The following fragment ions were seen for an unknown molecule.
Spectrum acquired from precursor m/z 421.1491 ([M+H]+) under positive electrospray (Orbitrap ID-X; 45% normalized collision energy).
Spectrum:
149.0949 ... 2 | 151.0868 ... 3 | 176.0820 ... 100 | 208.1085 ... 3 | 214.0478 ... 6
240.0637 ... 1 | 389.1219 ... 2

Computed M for [M+H]+: 421.1491 - 1.0073 = 420.1418
102 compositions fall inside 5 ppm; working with C20H19F3N4O3 (+2.1 ppm; RDBE 12).
Identify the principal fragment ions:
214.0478 C10H7F3NO+, loss of C10H13N3O2
176.0820 C9H10N3O+, loss of C11H10F3NO2
Annotated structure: DGAT1-IN-3 (C20H19F3N4O3), COCCN(C)c1ccc(NC(=O)c2nc(-c3ccccc3)oc2C(F)(F)F)cn1
